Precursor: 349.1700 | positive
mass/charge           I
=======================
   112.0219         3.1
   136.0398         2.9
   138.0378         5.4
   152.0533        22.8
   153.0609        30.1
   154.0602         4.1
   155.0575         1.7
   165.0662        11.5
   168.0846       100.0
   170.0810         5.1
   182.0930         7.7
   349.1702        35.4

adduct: [M+H]+
candidate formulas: C17H24N4O2S (+2.1 ppm), C16H29ClN2O2S (-3.2 ppm), C11H26F2N4O4S (-4.5 ppm); 57 CHNOPSFCl formulas within 10 ppm
formula: C17H24N4O2S
fragments: 168.0846 C9H14NS+, 153.0609 C8H11NS+, 152.0533 C8H10NS+
smiles: Cc1nn(C)c(=O)c(C(=O)NC(C)c2nc(C(C)(C)C)cs2)c1C
instrument: Bruker timsTOF Pro 2
collision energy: stepped 20/40/60 eV
ccs: 181.3
